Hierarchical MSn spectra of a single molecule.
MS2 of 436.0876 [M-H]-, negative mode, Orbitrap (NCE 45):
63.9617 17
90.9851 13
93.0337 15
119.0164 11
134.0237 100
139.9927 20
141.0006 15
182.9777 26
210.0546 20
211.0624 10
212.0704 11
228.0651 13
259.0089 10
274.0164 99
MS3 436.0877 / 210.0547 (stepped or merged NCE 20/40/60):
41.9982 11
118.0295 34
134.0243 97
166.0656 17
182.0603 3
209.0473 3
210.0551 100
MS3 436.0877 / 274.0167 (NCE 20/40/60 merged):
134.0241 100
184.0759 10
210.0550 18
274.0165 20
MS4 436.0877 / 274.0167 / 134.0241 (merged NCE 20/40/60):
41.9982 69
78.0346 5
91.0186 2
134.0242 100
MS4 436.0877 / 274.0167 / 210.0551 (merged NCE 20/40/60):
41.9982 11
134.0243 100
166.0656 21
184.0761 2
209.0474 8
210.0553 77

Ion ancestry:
C20H22NO6S2-, minus C7H14O4S2 gives C13H8NO2-
C20H22NO6S2-, minus C7H14O2S gives C13H8NO4S-, minus C6H4O2S gives C7H4NO2-
C20H22NO6S2-, minus C7H14O2S gives C13H8NO4S-, minus O2S gives C13H8NO2-
formula	C20H23NO6S2
smiles	CC(C)Oc1ccccc1NC(=O)c1ccc(S(=O)(=O)C2CCS(=O)(=O)C2)cc1
